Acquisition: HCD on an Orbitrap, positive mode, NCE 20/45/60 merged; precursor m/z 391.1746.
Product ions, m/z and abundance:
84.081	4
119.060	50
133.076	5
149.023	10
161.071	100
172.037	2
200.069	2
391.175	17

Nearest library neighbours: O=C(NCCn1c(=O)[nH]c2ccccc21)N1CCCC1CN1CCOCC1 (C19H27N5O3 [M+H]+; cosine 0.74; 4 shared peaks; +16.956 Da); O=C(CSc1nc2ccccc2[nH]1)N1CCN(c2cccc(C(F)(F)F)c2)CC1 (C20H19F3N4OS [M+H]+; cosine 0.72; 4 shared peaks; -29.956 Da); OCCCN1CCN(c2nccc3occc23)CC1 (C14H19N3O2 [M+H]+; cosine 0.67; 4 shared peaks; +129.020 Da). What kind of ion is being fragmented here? [M+H]+. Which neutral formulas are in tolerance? C16H33Cl2FN2OS (-0.4 ppm), C20H21F3N4O (+1.5 ppm), C20H29F3S2 (+2.7 ppm); 58 CHNOPSFCl formulas within 5 ppm. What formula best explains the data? C20H21F3N4O. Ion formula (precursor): C20H22F3N4O+. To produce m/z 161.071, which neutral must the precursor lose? C11H13F3N2. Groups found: tertiary amine; aniline nitrogen; benzene ring; piperazine; imidazole; trifluoromethyl. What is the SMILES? O=c1[nH]c2ccccc2n1CCN1CCN(c2cccc(C(F)(F)F)c2)CC1. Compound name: Flibanserin.
